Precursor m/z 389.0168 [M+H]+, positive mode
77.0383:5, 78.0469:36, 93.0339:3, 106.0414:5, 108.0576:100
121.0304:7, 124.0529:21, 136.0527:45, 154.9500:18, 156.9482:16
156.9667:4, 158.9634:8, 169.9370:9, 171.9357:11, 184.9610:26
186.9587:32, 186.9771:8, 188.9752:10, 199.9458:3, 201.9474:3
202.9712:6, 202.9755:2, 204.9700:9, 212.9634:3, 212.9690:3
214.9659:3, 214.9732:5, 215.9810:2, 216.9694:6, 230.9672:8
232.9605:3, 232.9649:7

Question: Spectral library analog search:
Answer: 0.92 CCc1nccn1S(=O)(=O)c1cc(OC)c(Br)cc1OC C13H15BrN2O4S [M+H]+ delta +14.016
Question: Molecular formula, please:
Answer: C14H17BrN2O4S
Question: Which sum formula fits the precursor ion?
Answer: C14H18BrN2O4S+
Question: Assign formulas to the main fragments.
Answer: 202.9712 C7H8BrO2+, 184.9610 C7H6BrO+, 169.9370 C6H3BrO+, 154.9500 C6H4Br+, 136.0527 C8H8O2+, 108.0576 C7H8O+, 106.0414 C7H6O+, 77.0383 C6H5+
Question: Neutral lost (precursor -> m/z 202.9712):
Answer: C7H10N2O2S
Question: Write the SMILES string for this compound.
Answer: COc1cc(S(=O)(=O)n2ccnc2C(C)C)c(OC)cc1Br
Question: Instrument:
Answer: Bruker timsTOF Pro 2
Question: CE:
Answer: 40 eV
Question: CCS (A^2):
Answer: 175.0
